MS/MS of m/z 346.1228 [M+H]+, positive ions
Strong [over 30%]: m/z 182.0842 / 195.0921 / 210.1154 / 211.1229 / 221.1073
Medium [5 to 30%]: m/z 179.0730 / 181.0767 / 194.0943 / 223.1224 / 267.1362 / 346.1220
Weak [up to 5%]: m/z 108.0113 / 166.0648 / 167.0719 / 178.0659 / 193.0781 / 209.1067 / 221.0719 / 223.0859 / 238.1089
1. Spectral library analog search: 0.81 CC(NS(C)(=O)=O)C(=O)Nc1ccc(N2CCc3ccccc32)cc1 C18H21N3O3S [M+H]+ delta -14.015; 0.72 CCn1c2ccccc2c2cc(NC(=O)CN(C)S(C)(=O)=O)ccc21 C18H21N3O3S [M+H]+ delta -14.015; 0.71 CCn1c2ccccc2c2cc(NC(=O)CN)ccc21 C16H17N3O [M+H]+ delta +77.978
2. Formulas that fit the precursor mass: C10H19N9OS2 (+0.4 ppm), C17H19N3O3S (+2.4 ppm), C11H22Cl2FN5O2 (+6.0 ppm), C14H20F5NOS (-8.8 ppm), C13H23Cl2F2N3O (-9.0 ppm); 72 CHNOPSFCl formulas within 10 ppm
3. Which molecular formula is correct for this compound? C17H19N3O3S
4. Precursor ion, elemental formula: C17H20N3O3S+
5. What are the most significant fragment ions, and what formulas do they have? 221.1073 C15H13N2+, 211.1229 C14H15N2+, 195.0921 C13H11N2+
6. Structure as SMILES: CCn1c2ccccc2c2cc(NC(=O)CNS(C)(=O)=O)ccc21
7. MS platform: Bruker timsTOF Pro 2
8. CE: 20/40/60 eV combined
9. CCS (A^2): 186.1
